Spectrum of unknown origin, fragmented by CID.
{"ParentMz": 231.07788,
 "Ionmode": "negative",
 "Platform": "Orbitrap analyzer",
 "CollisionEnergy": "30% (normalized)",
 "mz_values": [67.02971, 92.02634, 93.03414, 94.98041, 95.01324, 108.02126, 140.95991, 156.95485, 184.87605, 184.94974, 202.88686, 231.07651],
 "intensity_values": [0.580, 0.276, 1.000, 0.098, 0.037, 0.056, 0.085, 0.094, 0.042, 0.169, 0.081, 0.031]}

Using [M-H]-, the arithmetic 231.07788 + 1.0073 gives 232.0852 Da for M.
Candidates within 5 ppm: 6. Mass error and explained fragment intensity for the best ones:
C12H12N2O3 +1.6 ppm, 77%
C10H14F2N2S +2.5 ppm, 23%
C9H13FN2O4 -3.4 ppm, 77%
Tied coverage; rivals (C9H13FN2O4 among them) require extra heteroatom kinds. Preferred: C12H12N2O3, +1.6 ppm, RDBE 8.
Going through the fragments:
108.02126 C6H4O2-, loss of C6H7N2O
93.03414 C6H5O-, loss of C6H6N2O2
92.02634 C6H4O-, loss of C6H7N2O2
67.02971 C3H3N2-, loss of C9H8O3
Final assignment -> Dazoxiben, C12H12N2O3, O=C(O)c1ccc(OCCn2ccnc2)cc1
